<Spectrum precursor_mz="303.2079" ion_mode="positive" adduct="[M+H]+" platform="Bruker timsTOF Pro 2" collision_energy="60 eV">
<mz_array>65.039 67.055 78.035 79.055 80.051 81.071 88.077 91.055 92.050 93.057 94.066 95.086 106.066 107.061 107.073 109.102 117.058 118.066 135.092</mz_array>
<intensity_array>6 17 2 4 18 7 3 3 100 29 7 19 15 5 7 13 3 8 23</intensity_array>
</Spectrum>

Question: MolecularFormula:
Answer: C18H26N2O2
Question: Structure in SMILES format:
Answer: COCCN(Cc1ccccn1)C(=O)CC1CC2CCC1C2
